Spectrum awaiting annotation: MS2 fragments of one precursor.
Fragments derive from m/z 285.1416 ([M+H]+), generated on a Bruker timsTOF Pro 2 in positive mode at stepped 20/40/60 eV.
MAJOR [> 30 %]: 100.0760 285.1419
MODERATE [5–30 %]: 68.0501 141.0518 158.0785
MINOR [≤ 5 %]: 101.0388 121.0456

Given [M+H]+, one obtains M = 285.1416 - 1.0073 = 284.1343 Da.
Elemental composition C14H18F2N2O2 (+2.4 ppm, RDBE 6), picked from 22 formulas within 10 ppm.
With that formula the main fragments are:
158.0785 C8H10F2N+, loss of C6H9NO2
141.0518 C8H7F2+, loss of C6H12N2O2
101.0388 C8H5+, loss of C6H14F2N2O2
100.0760 C5H10NO+, loss of C9H9F2NO
68.0501 C4H6N+, loss of C10H13F2NO2
Fragment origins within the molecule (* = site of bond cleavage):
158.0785 *NCCc1c(F)cccc1F
141.0518 *CCc1c(F)cccc1F
100.0760 *C1CC(OC)CN1
68.0501 *C1CNC(*)C1
Our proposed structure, COC1CNC(C(=O)NCCc2c(F)cccc2F)C1, matches the formula C14H18F2N2O2.
